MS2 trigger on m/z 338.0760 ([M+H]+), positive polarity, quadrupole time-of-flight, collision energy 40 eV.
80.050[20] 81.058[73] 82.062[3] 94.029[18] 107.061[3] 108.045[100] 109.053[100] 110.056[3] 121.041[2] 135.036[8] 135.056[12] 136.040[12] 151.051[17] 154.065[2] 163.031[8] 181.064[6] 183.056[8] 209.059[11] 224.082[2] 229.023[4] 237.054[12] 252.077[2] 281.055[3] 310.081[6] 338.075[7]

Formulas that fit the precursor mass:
C9H16Cl2F3N5O (+1.0 ppm), C8H16ClF3N5O2P (+1.5 ppm), C8H10F3N9OS (+1.8 ppm), C15H10F3N3O3 (+3.8 ppm); 96 CHNOPSFCl formulas within 10 ppm
Empirical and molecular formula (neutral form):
C15H10F3N3O3
Please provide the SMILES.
Cn1c(-c2nc(-c3ccccc3OC(F)(F)F)no2)cccc1=O
